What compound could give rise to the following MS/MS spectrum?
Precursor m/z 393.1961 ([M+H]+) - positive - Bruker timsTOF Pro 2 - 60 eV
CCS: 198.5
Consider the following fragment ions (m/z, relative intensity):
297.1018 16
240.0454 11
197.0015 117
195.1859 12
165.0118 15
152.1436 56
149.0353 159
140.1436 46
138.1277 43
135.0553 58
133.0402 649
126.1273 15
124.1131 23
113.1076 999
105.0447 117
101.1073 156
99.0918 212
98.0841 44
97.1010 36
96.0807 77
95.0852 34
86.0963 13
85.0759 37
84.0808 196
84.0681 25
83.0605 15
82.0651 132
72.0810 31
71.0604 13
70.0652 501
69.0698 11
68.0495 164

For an [M+H]+ ion, the uncharged species has mass 393.1961 - 1.0073 = 392.1888 Da.
Filtering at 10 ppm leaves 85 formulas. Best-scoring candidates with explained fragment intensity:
C19H28N4O3S +1.6 ppm, 99%
C14H23F3N8O2 -2.0 ppm, 96%
C24H25FN2O2 -3.0 ppm, 96%
C13H29N8O2PS +4.2 ppm, 96%
Tie-break: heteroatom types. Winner C19H28N4O3S (+1.6 ppm, RDBE 8); runner-up C13H29N8O2PS needs more element kinds.
Assign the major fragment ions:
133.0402 C7H5N2O+, loss of C12H24N2O2S
113.1076 C6H13N2+, loss of C13H16N2O3S
99.0918 C5H11N2+, loss of C14H18N2O3S
84.0808 C5H10N+, loss of C14H19N3O3S
70.0652 C4H8N+, loss of C15H21N3O3S
Substructures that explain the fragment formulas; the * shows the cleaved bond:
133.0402 *c1ccc2[nH]c(=O)[nH]c2c1
113.1076 *CN1CCCN(*)CC1
99.0918 *N1CCCN(*)CC1
Compound: O=c1[nH]c2ccc(S(=O)(=O)N3CCCN(CC4CCCCC4)CC3)cc2[nH]1; Formula: C19H28N4O3S
